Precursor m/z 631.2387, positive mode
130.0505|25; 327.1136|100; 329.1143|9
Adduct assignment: [2M+Na]+. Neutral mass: 304.1245. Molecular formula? C16H20N2O2S. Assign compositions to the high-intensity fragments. 327.1136 C16H20N2NaO2S+. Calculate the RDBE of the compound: 8. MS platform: Bruker timsTOF Pro 2. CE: 40 eV. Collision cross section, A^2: 252.8.
